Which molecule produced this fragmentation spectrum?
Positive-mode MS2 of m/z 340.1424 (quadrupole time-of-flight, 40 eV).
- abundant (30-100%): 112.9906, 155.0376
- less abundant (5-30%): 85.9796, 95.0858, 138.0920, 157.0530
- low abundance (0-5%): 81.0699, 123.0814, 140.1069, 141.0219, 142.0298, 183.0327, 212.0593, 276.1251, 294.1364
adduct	[M+H]+
formula	C16H22ClN3O3
smiles	C(CC1CCCCN1C(=O)c1nc(C(C)C)ncc1Cl)C(=O)O
